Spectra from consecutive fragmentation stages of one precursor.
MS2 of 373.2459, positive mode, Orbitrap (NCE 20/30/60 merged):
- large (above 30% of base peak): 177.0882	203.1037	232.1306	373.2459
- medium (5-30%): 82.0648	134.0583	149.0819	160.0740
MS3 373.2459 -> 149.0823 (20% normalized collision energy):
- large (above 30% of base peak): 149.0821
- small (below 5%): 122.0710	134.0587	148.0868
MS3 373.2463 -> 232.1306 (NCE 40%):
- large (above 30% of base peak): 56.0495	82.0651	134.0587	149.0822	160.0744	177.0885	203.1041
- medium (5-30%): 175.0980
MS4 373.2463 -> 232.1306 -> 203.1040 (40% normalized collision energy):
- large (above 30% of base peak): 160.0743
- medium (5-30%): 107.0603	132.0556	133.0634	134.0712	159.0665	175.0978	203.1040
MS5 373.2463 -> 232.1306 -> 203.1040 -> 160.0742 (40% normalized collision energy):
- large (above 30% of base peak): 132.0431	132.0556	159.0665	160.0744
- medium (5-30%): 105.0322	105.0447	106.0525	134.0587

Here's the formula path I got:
C18H29N8O+ -(C8H15NO)-> C10H14N7+ -(CH3N)-> C9H11N6+ -(CH3N2)-> C8H8N4+
Q: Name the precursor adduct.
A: [M+H]+
Q: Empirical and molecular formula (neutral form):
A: C18H28N8O
Q: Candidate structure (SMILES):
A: CC1CCC(NC(=O)CN2CCN(c3ncnc4c3nnn4C)CC2)CC1
